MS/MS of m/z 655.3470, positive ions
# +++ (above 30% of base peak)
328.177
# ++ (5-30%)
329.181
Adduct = [2M+H]+
Neutral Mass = 327.1695
Formula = C17H21N5O2
Rdbe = 10
Instrument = Bruker timsTOF Pro 2
Collision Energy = 20 eV
Ccs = 248.1
